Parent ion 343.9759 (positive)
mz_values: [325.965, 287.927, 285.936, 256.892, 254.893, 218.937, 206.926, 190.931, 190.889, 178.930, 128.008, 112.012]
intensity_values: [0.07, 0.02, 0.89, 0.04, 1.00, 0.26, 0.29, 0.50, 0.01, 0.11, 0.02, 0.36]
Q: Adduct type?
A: [M+H]+
Q: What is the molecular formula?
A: C10H12BrF2NO3S
Q: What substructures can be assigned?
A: alcohol; sulfonamide; benzene ring; aryl fluoride; aryl bromide
Q: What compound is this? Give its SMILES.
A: CC(CO)N(C)S(=O)(=O)c1ccc(F)c(Br)c1F
Q: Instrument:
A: Bruker timsTOF Pro 2
Q: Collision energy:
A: 20/40/60 eV combined
Q: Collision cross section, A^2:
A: 155.2
